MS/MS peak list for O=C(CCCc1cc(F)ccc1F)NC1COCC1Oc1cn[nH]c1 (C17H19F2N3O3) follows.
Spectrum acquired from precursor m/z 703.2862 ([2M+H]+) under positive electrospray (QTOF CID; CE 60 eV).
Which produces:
# mz  rel_int
126.0666  8
135.0564  9
143.0827  7
170.0934  100
352.1469  14
Ion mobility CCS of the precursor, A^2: 247.9
